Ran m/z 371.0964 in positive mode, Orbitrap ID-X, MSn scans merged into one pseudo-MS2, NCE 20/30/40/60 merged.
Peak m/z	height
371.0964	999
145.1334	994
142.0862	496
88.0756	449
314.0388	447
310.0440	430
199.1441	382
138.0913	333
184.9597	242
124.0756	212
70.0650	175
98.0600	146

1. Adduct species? [M+H]+
2. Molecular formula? C16H23BrN2O3
3. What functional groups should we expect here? amide, alcohol, tertiary amine, benzene ring, piperazine, aryl bromide
4. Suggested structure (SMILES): CC1CN(C(=O)CCOc2ccccc2Br)CCN1CCO
